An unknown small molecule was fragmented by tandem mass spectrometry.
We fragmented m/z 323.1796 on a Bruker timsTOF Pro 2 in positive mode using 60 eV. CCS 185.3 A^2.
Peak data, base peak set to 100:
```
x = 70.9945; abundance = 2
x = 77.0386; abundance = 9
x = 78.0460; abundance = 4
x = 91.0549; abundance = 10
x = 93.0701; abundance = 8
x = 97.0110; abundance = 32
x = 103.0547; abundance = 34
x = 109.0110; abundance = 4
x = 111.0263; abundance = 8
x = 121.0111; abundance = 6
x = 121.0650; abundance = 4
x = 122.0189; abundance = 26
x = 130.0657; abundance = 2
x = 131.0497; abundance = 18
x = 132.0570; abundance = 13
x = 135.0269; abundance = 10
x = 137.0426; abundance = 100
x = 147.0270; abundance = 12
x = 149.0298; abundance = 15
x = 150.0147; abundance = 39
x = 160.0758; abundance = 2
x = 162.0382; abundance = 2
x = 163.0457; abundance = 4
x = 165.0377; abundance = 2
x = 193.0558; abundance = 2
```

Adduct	[M+H]+
Formula	C17H26N2O2S
Smiles	Cc1ccc(C2CC2C(=O)NCCN2CC(C)OC(C)C2)s1
Name	N-[2-(2,6-dimethylmorpholin-4-yl)ethyl]-2-(5-methylthiophen-2-yl)cyclopropane-1-carboxamide
